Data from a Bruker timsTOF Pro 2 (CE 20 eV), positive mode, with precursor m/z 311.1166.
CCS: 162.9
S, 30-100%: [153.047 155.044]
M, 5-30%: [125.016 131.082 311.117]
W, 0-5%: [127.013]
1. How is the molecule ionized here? [M+H]+
2. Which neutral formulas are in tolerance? C15H19ClN2O3 (+2.9 ppm), C14H24Cl2O3 (-3.0 ppm), C10H16F6N2O2 (-7.3 ppm), C9H19F4N2O3P (+7.7 ppm); 46 CHNOPSFCl formulas within 10 ppm
3. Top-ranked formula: C15H19ClN2O3
4. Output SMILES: CC(C)(C(=O)N1CCOC(C(N)=O)C1)c1ccccc1Cl
